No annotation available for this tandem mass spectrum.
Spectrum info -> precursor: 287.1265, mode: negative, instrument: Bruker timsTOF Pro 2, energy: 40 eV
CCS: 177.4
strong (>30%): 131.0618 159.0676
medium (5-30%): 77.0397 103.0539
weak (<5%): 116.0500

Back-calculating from [M-H]-, 287.1265 + 1.0073 yields a neutral mass of 288.1338 Da.
formula_candidates=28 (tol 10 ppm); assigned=C13H16N6O2; error=+1.1 ppm; rdbe=9
Peak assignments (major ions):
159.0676 C8H7N4-, loss of C5H8N2O2
77.0397 C6H5-, loss of C7H10N6O2
Possible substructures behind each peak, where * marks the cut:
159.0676 *n1nnc(-c2ccccc2C)n1
77.0397 *c1ccccc1*
Solution: 3-methyl-1-{3-[5-(2-methylphenyl)-2H-1,2,3,4-tetrazol-2-yl]propanoyl}urea (C13H16N6O2), SMILES CNC(=O)NC(=O)CCn1nnc(-c2ccccc2C)n1.
Other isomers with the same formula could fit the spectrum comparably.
